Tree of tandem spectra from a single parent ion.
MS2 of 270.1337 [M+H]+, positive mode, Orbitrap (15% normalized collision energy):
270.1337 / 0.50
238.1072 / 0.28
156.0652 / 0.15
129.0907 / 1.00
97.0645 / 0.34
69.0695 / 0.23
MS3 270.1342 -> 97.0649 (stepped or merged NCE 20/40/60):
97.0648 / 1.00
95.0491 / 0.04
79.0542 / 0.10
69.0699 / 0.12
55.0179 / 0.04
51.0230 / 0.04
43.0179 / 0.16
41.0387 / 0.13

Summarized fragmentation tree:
C13H20NO5+ -(C7H11NO4)-> C6H9O+
Suggest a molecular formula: C13H19NO5. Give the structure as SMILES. COC(O)(CC(C)C)C1Oc2cc(C)[nH]c(=O)c2O1. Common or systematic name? 2-(1-hydroxy-1-methoxy-3-methylbutyl)-6-methyl-5H-[1,3]dioxolo[4,5-c]pyridin-4-one.
